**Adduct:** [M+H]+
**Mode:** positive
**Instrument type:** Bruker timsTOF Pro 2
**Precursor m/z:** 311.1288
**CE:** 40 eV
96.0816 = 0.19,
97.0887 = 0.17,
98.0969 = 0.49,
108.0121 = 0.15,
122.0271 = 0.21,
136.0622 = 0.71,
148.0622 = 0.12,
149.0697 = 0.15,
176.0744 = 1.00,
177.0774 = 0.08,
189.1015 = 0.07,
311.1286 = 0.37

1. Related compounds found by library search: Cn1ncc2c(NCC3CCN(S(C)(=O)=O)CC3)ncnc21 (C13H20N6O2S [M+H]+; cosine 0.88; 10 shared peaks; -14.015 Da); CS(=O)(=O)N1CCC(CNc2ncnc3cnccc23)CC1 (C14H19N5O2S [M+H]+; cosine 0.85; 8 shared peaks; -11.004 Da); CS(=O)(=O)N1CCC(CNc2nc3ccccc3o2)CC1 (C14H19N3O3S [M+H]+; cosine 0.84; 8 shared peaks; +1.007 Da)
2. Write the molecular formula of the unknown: C12H18N6O2S
3. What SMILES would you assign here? CS(=O)(=O)N1CCC(CNc2ncnc3[nH]ncc23)CC1
